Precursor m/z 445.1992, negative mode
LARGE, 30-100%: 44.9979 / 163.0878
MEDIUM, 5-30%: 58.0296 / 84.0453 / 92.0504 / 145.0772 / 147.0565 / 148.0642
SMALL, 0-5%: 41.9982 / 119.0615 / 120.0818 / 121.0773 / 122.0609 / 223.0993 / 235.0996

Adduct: [M+HCOO]-. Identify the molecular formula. C23H24N6O. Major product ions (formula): 163.0878 C9H11N2O-, 148.0642 C8H8N2O-, 147.0565 C8H7N2O-. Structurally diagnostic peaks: 41.9982 = cyanate. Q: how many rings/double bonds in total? 15. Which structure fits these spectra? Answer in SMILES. Cc1ccc(-c2nc3cnccn3c2NCCC(=O)NC(C)c2ccccn2)cc1. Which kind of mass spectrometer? Orbitrap ID-X. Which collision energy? NCE 60%.
